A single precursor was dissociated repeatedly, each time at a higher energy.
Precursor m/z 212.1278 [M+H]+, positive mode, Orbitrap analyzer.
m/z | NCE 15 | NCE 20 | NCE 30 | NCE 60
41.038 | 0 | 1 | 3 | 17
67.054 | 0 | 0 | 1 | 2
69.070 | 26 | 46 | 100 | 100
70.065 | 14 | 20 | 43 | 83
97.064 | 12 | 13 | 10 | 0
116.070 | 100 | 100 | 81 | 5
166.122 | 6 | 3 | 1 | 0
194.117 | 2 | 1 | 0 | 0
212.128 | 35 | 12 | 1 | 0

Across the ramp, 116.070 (C5H10NO2+) is the base peak at the low end and 69.070 (C5H9+) at the high end.
Question: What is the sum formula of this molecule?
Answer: C11H17NO3
Question: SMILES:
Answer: O=C(O)C1CCCN1C(=O)C1CCCC1
